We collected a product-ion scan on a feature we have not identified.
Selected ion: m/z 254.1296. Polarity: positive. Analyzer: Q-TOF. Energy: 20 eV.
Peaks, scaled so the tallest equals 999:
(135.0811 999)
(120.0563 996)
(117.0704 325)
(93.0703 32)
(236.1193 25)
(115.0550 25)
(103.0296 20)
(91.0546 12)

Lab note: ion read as [M+H]+, so M = 254.1296 - 1.0073 = 253.1223 Da.
Accurate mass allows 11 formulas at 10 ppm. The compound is C15H15N3O (+3.2 ppm, 10 rings plus double bonds).
Proposed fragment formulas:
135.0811 C9H11O+, loss of C6H5N3
120.0563 C6H6N3+, loss of C9H10O
117.0704 C9H9+, loss of C6H7N3O
93.0703 C7H9+, loss of C8H7N3O
Result: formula C15H15N3O, SMILES c1(C#N)ccc(NC(C)(CO)c2ccccc2)nc1
